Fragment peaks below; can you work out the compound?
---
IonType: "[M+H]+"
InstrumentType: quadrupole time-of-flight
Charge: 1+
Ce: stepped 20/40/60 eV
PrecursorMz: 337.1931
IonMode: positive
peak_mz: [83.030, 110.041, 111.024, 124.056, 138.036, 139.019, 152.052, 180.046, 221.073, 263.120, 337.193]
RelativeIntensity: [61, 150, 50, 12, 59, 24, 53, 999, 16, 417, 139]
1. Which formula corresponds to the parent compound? C18H25FN2O3
2. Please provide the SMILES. CC(=O)Nc1ccc(F)c(C(=O)N2CCC(OCC(C)C)CC2)c1
